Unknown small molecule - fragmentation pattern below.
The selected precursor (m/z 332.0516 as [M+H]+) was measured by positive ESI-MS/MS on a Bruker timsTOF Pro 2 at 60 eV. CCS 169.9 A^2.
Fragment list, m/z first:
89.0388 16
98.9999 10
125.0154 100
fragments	125.0154 C7H6Cl+; 89.0388 C7H5+
formula	C17H14ClNO2S
rdbe	11
groups	benzene ring; aryl chloride
name	3-{[(4-chlorophenyl)methanesulfinyl]methyl}-5-phenyl-1,2-oxazole
smiles	O=S(Cc1ccc(Cl)cc1)Cc1cc(-c2ccccc2)on1
